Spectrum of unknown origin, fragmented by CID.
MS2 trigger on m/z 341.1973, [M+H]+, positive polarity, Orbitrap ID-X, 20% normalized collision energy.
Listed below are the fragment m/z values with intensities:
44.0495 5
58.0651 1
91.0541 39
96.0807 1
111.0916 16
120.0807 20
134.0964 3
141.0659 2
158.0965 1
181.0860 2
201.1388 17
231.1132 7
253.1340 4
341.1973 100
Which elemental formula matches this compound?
C19H24N4O2
Which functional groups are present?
tertiary amine; aniline nitrogen; benzene ring; pyrrolidine; pyrimidine
Give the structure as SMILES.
Cn1c(=O)cc(N2CC3CN(Cc4ccccc4)CC3C2)n(C)c1=O
